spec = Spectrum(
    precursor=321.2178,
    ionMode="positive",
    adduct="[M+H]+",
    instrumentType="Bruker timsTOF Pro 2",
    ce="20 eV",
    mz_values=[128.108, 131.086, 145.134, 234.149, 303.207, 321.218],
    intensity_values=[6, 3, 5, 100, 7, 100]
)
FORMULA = C18H28N2O3
NAME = 5-hydroxy-N-[2-(morpholin-4-yl)propyl]-2-phenylpentanamide
SMILES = c1ccc(C(CCCO)C(=O)NCC(C)N2CCOCC2)cc1
